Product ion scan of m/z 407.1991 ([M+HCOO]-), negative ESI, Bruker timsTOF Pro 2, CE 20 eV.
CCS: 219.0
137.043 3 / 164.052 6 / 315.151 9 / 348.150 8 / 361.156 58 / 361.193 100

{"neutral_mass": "362.2006", "formula": "C20H27FN2O3", "fragments": "361.193 C20H26FN2O3-", "smiles": "CCOC1CC(NC(=O)NC2CC(c3cccc(F)c3)C2)C12CCCO2", "name": "3-{3-ethoxy-5-oxaspiro[3.4]octan-1-yl}-1-[(1r,3r)-3-(3-fluorophenyl)cyclobutyl]urea"}
